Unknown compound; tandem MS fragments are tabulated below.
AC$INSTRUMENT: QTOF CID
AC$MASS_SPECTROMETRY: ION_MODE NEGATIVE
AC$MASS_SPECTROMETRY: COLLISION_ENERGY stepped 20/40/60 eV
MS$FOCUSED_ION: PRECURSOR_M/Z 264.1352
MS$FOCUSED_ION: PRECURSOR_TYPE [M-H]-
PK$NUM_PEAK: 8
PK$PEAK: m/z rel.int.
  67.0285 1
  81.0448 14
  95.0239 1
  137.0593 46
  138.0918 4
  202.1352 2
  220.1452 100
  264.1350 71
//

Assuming [M-H]-, subtracting the adduct gives 264.1352 + 1.0073 = 265.1425 Da for the neutral.
Only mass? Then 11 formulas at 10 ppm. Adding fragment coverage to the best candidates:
C13H19N3O3 -0.6 ppm, 100%
C7H20N7O2P +3.3 ppm, 99%
C10H20FN3O4 -4.9 ppm, 72%
C11H24NO4P -6.9 ppm, 64%
C12H24ClNO3 -7.5 ppm, 61%
m/z 202.1352: C12H16N3- (C13H19N3O3); unassigned (C7H20N7O2P).
Fragment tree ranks C13H19N3O3 first (-0.6 ppm, RDBE 6).
Given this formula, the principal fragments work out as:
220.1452 C12H18N3O-, loss of carbon dioxide (CO2)
138.0918 C8H12NO-, loss of C5H6N2O2
137.0593 C8H9O2-, loss of C5H9N3O
81.0448 C4H5N2-, loss of C9H13NO3
It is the C13H19N3O3 compound drawn as Cn1cncc1C(=O)N(CC(=O)O)C1CCCCC1.
